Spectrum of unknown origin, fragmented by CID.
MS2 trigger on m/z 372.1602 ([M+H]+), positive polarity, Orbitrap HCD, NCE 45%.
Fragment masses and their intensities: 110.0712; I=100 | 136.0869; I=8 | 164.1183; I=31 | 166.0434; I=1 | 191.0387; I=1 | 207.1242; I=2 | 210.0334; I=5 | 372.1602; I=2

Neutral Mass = 371.1528
Formula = C17H21N7OS
Smiles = N(C(=O)c1csc(-c2cnn(C)c2)n1)C1CCN(c2nccn2C)CC1
